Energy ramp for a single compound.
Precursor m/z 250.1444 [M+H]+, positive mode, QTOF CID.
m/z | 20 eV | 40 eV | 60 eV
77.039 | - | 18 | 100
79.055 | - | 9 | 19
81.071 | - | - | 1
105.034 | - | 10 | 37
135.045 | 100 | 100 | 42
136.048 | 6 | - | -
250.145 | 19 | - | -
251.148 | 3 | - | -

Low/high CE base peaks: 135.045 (C8H7O2+) / 77.039 (C6H5+).
Annotate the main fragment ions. 135.045 C8H7O2+; 105.034 C7H5O+; 79.055 C6H7+; 77.039 C6H5+
Elemental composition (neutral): C14H19NO3
SMILES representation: OC1CCC(NCc2cccc3c2OCO3)CC1
Which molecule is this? 4-{[(1,3-dioxaindan-4-yl)methyl]amino}cyclohexan-1-ol
